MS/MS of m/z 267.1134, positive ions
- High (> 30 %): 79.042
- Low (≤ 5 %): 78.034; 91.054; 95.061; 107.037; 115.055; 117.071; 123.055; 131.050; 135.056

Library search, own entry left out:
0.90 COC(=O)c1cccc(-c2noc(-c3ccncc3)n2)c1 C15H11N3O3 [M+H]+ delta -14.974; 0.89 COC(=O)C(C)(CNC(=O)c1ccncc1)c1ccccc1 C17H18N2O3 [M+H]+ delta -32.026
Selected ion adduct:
[M+H]+
Which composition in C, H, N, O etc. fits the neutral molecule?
C16H14N2O2
Major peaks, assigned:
115.055 C9H7+; 91.054 C7H7+; 79.042 C5H5N+
How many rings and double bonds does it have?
11
Structure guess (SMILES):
O=C(NCCc1cc2ccccc2o1)c1ccncc1
Instrument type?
Bruker timsTOF Pro 2
Energy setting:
60 eV
Collision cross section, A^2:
163.9
